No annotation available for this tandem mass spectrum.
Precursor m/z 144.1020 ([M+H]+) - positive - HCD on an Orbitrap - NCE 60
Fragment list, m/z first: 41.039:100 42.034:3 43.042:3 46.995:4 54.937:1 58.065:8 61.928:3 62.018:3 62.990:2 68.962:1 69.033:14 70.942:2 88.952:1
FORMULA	C7H13NO2
CLASS	Carboxylic acids and derivatives / Carboxylic acid derivatives
SMILES	C=C(C)C(=O)NCC(C)O
NAME	N-(2-Hydroxypropyl)methacrylamide
